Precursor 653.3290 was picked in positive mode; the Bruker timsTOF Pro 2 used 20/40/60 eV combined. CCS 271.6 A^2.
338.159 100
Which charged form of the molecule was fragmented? [2M+Na]+
Elemental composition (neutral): C16H21N5O2
Looking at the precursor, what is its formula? C32H42N10NaO4+
